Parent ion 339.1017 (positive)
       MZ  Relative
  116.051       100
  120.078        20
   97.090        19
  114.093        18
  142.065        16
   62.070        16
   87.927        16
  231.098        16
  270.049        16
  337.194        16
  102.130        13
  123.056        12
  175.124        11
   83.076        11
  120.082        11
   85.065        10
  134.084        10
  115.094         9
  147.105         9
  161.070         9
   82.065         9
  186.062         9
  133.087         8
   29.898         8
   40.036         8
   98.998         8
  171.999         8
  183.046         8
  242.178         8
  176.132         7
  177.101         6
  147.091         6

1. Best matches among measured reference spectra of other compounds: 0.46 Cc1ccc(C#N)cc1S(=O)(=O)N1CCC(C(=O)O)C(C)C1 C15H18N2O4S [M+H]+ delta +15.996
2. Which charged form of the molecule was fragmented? [M+H]+
3. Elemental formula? C15H18N2O5S
4. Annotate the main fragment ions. 133.087 C6H13O3+, 116.051 C8H6N+, 114.093 C6H12NO+, 97.090 C6H11N+, 85.065 C5H9O+, 82.065 C5H8N+
5. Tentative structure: COCC1(C(=O)O)CCCN1S(=O)(=O)Cc1cccc(C#N)c1
6. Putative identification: 1-[(3-cyanophenyl)methanesulfonyl]-2-(methoxymethyl)pyrrolidine-2-carboxylic acid
7. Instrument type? Bruker timsTOF Pro 2
8. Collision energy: 40 eV
9. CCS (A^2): 181.4
